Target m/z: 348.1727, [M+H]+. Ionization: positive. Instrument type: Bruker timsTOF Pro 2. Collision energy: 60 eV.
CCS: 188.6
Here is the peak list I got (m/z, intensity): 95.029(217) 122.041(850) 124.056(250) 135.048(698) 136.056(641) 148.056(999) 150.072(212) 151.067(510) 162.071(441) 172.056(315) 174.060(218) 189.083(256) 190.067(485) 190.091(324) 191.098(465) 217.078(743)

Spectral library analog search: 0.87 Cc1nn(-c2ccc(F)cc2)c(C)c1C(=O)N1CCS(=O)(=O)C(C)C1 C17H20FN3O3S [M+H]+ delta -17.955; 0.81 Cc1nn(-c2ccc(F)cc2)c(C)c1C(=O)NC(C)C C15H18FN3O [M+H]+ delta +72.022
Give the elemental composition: C18H22FN3O3
Interpreted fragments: 217.078 C12H10FN2O+; 191.098 C11H12FN2+; 190.091 C11H11FN2+; 189.083 C11H10FN2+; 172.056 C11H7FN+
Annotation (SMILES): Cc1nn(-c2ccc(F)cc2)c(C)c1C(=O)NC(CC(C)C)C(=O)O
Known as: (2R)-2-{[1-(4-fluorophenyl)-3,5-dimethyl-1H-pyrazol-4-yl]formamido}-4-methylpentanoic acid
